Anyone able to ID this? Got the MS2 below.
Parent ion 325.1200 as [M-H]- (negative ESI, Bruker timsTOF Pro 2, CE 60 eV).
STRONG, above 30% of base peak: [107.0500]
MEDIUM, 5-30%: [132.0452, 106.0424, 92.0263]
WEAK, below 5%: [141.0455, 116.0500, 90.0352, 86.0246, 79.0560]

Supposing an [M-H]- ion, M works out to 325.1200 + 1.0073 = 326.1273 Da.
Candidate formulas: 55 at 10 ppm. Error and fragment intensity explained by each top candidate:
C11H18N8O2S -0.2 ppm, 100%
C15H19FN2O5 -1.6 ppm, 100%
C18H18N2O4 +1.9 ppm, 100%
C13H19ClN6O2 +4.5 ppm, 100%
Tie-break: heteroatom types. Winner C18H18N2O4 (+1.9 ppm, RDBE 11); runner-up C11H18N8O2S needs more element kinds.
Explained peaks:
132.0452 C8H6NO-, loss of C10H11NO3
107.0500 C7H7O-, loss of C11H10N2O3
106.0424 C7H6O-, loss of C11H11N2O3
92.0263 C6H4O-, loss of C12H13N2O3
Cleavage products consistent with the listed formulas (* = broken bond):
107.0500 *c1ccc(C)cc1O
106.0424 *c1ccc(C)cc1O
92.0263 *c1ccc(*)c(O)c1
These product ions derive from Cc1ccc(C(=O)NCc2cccc(N3CCOC3=O)c2)c(O)c1, molecular formula C18H18N2O4.
